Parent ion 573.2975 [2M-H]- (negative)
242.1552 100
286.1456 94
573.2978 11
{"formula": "C17H21NO3", "fragments": "286.1456 C17H20NO3-; 242.1552 C16H20NO-", "smiles": "C=C1CCC(CNC(=O)c2cccc(CC(=O)O)c2)CC1", "instrument": "Bruker timsTOF Pro 2", "collision_energy": "20 eV", "ccs": "235.3"}
